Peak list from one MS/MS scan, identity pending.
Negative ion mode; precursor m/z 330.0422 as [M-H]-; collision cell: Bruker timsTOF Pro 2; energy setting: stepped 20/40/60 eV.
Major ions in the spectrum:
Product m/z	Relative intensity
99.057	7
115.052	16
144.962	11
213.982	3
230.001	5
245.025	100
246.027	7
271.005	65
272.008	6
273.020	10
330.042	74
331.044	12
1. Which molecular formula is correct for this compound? C13H15Cl2N3O3
2. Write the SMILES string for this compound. O=C(CNC(=O)C(=O)NC)NC(C)c1ccc(Cl)c(Cl)c1
3. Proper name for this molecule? N'-({[1-(3,4-dichlorophenyl)ethyl]carbamoyl}methyl)-N-methylethanediamide
